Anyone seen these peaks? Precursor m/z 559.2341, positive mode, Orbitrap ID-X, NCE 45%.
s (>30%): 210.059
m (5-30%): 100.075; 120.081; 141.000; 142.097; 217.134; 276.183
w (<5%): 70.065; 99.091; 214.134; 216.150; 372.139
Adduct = [M+H]+
Neutral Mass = 558.2261
Formula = C26H34N6O6S
Fragments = 210.059 C10H12NO2S+, 142.097 C6H12N3O+, 141.000 C6H5O2S+, 120.081 C8H10N+, 100.075 C5H10NO+
Diagnostic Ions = 120.081 = phenylalanine immonium, 70.065 = pyrrolinium (proline/pyrrolidine immonium)
Smiles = O=S(=O)(c1ccccc1)N1CCCC1C(=O)NC(Cc1ccc(NC(=O)CCCCN=C(N)N)cc1)C(=O)O
